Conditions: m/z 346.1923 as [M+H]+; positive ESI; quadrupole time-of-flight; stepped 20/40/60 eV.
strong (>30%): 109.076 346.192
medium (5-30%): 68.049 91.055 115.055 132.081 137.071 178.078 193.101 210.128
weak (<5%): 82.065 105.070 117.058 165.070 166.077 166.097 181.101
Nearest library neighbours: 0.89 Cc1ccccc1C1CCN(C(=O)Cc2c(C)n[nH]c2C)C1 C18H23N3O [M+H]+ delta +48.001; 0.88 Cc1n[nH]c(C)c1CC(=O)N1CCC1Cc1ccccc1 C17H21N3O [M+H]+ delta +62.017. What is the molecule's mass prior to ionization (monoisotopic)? 345.1841. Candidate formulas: C22H23N3O (+2.6 ppm), C17H29FNO3P (-5.5 ppm), C18H29ClFNO2 (-6.0 ppm), C15H20FN9 (+7.1 ppm); 37 CHNOPSFCl formulas within 10 ppm. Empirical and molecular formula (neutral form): C22H23N3O. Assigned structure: Cc1nn(C)cc1CC(=O)N1CCc2ccccc2C1c1ccccc1. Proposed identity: 2-(1,3-dimethyl-1H-pyrazol-4-yl)-1-[(1R)-1-phenyl-1,2,3,4-tetrahydroisoquinolin-2-yl]ethan-1-one.
